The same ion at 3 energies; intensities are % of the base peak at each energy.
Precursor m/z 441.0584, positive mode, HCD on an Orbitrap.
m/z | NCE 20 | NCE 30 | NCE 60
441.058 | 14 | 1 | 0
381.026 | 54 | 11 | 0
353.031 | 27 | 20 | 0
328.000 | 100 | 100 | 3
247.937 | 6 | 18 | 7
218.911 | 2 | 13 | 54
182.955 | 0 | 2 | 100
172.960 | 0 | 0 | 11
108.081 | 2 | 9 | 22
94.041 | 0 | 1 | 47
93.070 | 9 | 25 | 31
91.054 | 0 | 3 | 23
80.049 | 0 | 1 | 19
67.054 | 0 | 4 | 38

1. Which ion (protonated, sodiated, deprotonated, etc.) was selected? [M+H]+
2. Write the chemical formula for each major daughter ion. 328.000 C13H15BrNO2S+, 247.937 C7H7BrNO2S+, 218.911 C6H4BrO2S+, 108.081 C7H10N+, 93.070 C7H9+, 91.054 C7H7+, 80.049 C5H6N+, 67.054 C5H7+
3. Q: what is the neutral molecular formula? C17H21BrN4O3S
4. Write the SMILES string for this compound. Brc1ccccc1S(=O)(=O)N1C2CCC1CC(n1cc(COC)nn1)C2
